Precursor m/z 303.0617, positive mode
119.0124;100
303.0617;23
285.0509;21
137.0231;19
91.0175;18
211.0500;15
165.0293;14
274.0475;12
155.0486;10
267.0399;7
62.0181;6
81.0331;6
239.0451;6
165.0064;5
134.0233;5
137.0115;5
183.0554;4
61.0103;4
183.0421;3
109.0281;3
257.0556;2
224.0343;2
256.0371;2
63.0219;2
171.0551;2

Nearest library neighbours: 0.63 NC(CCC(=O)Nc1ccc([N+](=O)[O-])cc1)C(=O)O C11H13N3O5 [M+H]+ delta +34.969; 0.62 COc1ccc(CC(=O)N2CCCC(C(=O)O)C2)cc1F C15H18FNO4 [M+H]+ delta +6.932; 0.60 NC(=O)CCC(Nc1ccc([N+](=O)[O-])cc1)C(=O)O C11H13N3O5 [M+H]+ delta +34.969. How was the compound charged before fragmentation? [M+H]+. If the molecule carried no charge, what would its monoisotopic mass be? 302.0539. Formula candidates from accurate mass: C14H10N2O6 (+1.8 ppm), C7H7F5N6O2 (-2.1 ppm), C9H11ClF4N4O (-4.4 ppm), C10H14F3O5P (+4.4 ppm); 34 CHNOPSFCl formulas within 5 ppm. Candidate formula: C14H10N2O6. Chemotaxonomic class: Organoheterocyclic compounds / Azobenzenes. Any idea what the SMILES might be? O=C(O)c1cc(N=Nc2ccc(O)c(C(=O)O)c2)ccc1O. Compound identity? Olsalazine. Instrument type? Orbitrap ID-X. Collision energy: 45% (normalized).
